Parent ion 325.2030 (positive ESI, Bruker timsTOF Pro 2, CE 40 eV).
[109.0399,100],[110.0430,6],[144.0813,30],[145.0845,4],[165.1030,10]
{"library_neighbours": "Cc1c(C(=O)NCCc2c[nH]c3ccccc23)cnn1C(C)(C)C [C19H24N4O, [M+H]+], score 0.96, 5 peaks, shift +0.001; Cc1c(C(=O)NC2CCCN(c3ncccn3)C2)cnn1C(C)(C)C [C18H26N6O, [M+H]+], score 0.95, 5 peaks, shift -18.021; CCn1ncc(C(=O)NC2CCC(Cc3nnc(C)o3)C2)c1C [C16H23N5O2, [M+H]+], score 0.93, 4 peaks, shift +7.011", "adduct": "[M+H]+", "formula": "C19H24N4O", "rdbe": "10", "smiles": "CCC(C)n1ncc(C(=O)NCCc2c[nH]c3ccccc23)c1C"}
